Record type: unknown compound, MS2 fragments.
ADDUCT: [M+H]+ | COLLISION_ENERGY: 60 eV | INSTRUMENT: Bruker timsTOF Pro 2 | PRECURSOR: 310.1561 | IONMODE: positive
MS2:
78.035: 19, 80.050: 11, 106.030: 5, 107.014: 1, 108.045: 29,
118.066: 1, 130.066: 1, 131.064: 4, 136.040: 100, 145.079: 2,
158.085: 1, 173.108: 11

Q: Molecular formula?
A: C18H19N3O2
Q: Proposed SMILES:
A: Cn1cccc(C(=O)N2CCN(C3CC3)c3ccccc32)c1=O
Q: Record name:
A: 3-(4-cyclopropyl-1,2,3,4-tetrahydroquinoxaline-1-carbonyl)-1-methyl-1,2-dihydropyridin-2-one
